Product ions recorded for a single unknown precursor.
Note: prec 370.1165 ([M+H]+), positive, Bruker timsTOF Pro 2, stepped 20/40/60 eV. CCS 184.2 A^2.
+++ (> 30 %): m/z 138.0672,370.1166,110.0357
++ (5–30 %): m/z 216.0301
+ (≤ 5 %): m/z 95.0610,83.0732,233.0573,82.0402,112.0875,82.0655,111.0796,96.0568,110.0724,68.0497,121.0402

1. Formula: C12H18F3N5O3S
2. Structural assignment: CCn1cc(NC(=O)NC2CCN(S(=O)(=O)C(F)(F)F)CC2)cn1
3. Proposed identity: 3-(1-ethyl-1H-pyrazol-4-yl)-1-(1-trifluoromethanesulfonylpiperidin-4-yl)urea
